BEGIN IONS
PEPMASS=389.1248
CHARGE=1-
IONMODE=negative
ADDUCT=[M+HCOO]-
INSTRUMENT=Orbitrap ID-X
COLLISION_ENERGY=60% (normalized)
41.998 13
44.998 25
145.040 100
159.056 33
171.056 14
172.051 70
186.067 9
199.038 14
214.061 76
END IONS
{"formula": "C20H16N4O2", "class": "Diazanaphthalenes / Benzodiazines", "name": "Glyantrypine", "smiles": "c1(CC2C(=O)NCc3nc4ccccc4c(=O)n32)c[nH]c2ccccc12", "reported_from": "Aspergillus clavatus"}
